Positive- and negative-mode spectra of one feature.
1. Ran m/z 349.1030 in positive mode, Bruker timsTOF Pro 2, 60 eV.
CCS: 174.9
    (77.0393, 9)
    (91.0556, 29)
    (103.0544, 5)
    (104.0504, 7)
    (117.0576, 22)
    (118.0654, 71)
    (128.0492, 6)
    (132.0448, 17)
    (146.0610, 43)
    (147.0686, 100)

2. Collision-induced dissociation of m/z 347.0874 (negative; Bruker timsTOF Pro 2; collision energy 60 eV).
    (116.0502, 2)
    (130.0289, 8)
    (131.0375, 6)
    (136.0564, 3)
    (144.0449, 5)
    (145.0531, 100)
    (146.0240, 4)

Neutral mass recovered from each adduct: 348.0957 from 349.1030 as [M+H]+, 348.0947 from 347.0874 as [M-H]-.
1. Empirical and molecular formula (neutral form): C17H17FN2O3S
2. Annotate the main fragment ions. from the [M+H]+ precursor, 132.0448 C8H6NO+, 128.0492 C9H6N+, 118.0654 C8H8N+, 117.0576 C8H7N+, 103.0544 C8H7+
3. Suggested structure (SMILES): CN1C(=O)Cc2cc(S(=O)(=O)NCCc3ccc(F)cc3)ccc21
